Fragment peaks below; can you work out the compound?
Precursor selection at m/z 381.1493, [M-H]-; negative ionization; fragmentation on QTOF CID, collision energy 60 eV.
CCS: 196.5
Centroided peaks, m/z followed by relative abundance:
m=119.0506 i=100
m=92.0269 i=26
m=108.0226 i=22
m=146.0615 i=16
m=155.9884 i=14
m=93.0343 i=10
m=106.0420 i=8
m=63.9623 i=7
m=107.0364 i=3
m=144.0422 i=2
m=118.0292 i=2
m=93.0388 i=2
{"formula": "C18H26N2O5S", "rdbe": "7", "smiles": "O=C(COc1ccc(S(=O)(=O)NC2CCCCC2)cc1)N1CCOCC1"}
